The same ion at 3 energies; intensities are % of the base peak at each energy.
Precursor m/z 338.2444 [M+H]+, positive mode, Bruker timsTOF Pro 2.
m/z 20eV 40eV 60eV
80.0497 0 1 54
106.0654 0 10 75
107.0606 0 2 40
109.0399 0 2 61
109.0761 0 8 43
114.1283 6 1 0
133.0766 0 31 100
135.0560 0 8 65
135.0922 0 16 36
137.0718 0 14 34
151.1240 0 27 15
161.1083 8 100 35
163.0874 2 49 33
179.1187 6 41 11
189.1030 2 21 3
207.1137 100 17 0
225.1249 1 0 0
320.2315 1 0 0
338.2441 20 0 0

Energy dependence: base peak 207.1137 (C11H15N2O2+) at low CE -> 133.0766 (C8H9N2+) at high CE.
formula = C18H31N3O3
smiles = CCC(NC(=O)c1cn(CC)nc1C1CCOCC1)C(O)C(C)C
